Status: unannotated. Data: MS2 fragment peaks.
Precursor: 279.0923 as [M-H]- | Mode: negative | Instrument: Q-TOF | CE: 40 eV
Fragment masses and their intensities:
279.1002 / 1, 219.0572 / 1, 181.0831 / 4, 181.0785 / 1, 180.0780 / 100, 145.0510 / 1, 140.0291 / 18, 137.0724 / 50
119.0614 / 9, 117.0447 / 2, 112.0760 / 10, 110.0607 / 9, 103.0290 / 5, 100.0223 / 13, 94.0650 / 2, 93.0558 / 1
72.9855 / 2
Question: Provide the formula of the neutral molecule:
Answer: C12H16N4O2S
Question: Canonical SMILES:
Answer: C1CC1c1nnc(NC(=O)N2CCC3CC3(O)C2)s1
